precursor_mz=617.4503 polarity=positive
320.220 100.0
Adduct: [2M+Na]+
Formula: C17H31NO3
Fragments: 320.220 C17H31NNaO3+
Instrument: Bruker timsTOF Pro 2
Collision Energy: 40 eV
Ccs: 249.8
